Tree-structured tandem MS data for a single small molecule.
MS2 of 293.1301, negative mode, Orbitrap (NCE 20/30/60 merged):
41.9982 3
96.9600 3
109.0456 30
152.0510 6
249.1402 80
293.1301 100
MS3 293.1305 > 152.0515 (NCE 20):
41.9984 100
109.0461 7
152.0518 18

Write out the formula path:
C15H18FN2O3- -(C7H11NO2)-> C8H7FNO-
- How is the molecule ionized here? [M-H]-
- Top-ranked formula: C15H19FN2O3
- Canonical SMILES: Cc1cc(C(=O)N2CCCN(CC(=O)O)CC2)ccc1F
